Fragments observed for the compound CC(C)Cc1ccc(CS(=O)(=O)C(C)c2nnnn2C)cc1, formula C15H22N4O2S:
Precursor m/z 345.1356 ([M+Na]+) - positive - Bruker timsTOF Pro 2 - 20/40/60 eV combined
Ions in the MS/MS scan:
| m/z | rel. int. | ion |
|---|---|---|
| 91.054 | 146 | C7H7+ |
| 103.054 | 30 | C8H7+ |
| 105.070 | 592 | C8H9+ |
| 134.057 | 528 |  |
| 135.064 | 45 | C4H8N4Na+ |
| 147.118 | 755 | C11H15+ |
| 281.174 | 340 |  |
| 345.137 | 999 | C15H22N4NaO2S+ |
Ion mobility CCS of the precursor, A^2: 185.3
